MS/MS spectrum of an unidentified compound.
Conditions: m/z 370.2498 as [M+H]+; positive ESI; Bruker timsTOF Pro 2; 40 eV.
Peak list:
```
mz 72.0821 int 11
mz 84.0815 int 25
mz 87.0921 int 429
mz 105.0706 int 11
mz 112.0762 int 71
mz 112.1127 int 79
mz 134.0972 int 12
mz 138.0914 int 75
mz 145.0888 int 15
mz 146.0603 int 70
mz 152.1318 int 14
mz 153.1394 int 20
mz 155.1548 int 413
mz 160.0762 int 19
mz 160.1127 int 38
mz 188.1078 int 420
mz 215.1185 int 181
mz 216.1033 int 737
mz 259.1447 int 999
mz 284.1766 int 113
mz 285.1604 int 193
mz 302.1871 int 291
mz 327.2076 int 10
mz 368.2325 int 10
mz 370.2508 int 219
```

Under [M+H]+, neutral M equals 370.2498 - 1.0073 = 369.2425 Da.
There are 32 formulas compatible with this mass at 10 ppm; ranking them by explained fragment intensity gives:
C22H31N3O2 +2.4 ppm, 100%
C12H29F2N9O2 +3.5 ppm, 84%
C15H28FN9O +6.6 ppm, 78%
C15H31N9S +0.6 ppm, 77%
C17H32ClN7 +4.7 ppm, 77%
Selected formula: C22H31N3O2 (error +2.4 ppm, RDBE 9).
Product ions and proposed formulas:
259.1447 C15H19N2O2+, loss of C7H13N
216.1033 C13H14NO2+, loss of C9H18N2
188.1078 C12H14NO+, loss of C10H18N2O
155.1548 C9H19N2+, loss of C13H13NO2
87.0921 C4H11N2+, loss of C18H21NO2
Substructure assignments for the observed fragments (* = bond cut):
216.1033 *C(=O)C1CCN(c2cc(C)cc(C)c2)C1=O
188.1078 *C1CCN(c2cc(C)cc(C)c2)C1=O
155.1548 *N1CCN(C2CCCC2)CC1
87.0921 *N1CCN(*)CC1
Identified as Cc1cc(C)cc(N2CCC(C(=O)N3CCN(C4CCCC4)CC3)C2=O)c1 (molecular formula C22H31N3O2).
